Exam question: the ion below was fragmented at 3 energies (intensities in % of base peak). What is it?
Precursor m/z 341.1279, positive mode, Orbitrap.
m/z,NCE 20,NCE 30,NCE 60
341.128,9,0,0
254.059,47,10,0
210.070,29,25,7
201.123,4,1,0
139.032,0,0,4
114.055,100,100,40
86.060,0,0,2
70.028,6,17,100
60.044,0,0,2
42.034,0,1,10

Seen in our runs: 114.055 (C5H8NO2+) tops the low-energy scan, 70.028 (C3H4NO+) tops the high-energy scan.
- Precursor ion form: [M+H]+
- Fragment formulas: 254.059 C10H12N3O3S+, 210.070 C9H12N3OS+, 114.055 C5H8NO2+, 70.028 C3H4NO+, 42.034 C2H4N+
- Formula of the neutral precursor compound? C14H20N4O4S
- Predicted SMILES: Cc1cnc(N(C(=O)N2CCOCC2)C(=O)N2CCOCC2)s1
